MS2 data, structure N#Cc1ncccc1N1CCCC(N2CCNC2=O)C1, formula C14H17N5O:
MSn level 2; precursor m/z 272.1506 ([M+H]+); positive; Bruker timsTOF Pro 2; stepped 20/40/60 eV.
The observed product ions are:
       m/e   Relative        ion
================================
  103.0294         11    C6H3N2+
  105.0453          8    C6H5N2+
  130.0428         11
  132.0572         14    C7H6N3+
  158.0728         11    C9H8N3+
  168.0685          7   C11H8N2+
  169.0761         21   C11H9N2+
  170.0736         15   C10H8N3+
  186.1030        100  C11H12N3+
  272.1513         54 C14H18N5O+
